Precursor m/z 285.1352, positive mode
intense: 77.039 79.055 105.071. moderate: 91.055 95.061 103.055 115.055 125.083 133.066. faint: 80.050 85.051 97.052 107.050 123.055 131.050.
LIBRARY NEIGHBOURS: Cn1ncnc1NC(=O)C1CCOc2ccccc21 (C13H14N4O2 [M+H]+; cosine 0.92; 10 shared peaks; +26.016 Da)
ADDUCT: [M+H]+
FORMULA: C15H16N4O2
PRECURSOR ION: C15H17N4O2+
DIAGNOSTIC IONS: 91.055 = benzyl/tropylium, 77.039 = phenyl
SMILES: O=C(Nc1nncn1C1CC1)C1CCOc2ccccc21
NAME: N-(4-cyclopropyl-4H-1,2,4-triazol-3-yl)-3,4-dihydro-2H-1-benzopyran-4-carboxamide
INSTRUMENT: Bruker timsTOF Pro 2
COLLISION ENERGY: 60 eV
CCS: 160.8
